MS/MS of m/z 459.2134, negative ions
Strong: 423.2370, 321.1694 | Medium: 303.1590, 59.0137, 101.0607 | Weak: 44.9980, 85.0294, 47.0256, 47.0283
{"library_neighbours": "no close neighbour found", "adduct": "[M+Cl]-", "formula": "C23H36O7", "fragments": "423.2370 C23H35O7-, 321.1694 C18H25O5-, 303.1590 C18H23O4-, 101.0607 C5H9O2-, 59.0137 C2H3O2-, 44.9980 CHO2-", "class": "Organic acids and derivatives > Hydroxy acids and derivatives > Medium-chain hydroxy acids and derivatives", "smiles": "CCC(C)C(=O)OC1CC(O)C=C2C=CC(C)C(CCC(O)CC(O)CC(=O)O)C21", "name": "pravastatin", "instrument": "Orbitrap ID-X", "collision_energy": "NCE 20%"}
